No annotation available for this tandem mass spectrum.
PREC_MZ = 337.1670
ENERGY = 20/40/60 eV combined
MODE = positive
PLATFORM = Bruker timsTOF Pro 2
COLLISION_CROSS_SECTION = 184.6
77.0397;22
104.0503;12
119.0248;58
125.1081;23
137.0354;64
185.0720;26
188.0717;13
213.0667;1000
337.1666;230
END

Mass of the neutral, [M+H]+ basis: 337.1670 - 1.0073 = 336.1597 Da
Searched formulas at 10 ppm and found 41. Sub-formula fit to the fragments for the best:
C10H22FN8O2P +2.9 ppm, 95%
C19H20N4O2 +3.3 ppm, 98%
C9H18F2N10O2 +4.5 ppm, 93%
C14H21ClN8 +5.8 ppm, 90%
Tied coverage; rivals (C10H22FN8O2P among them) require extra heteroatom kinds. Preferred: C19H20N4O2, +3.3 ppm, RDBE 12.
Identify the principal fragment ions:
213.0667 C12H9N2O2+, loss of C7H12N2
137.0354 C6H5N2O2+, loss of C13H16N2
119.0248 C6H3N2O+, loss of C13H18N2O
Candidate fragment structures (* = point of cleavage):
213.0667 *C(=O)Nc1ccnc(Oc2ccccc2)c1
137.0354 *Oc1cc(NC(*)=O)ccn1
119.0248 *C(=O)Nc1ccnc(*)c1
Output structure N#CCC1CCN(C(=O)Nc2ccnc(Oc3ccccc3)c2)CC1, formula C19H20N4O2.
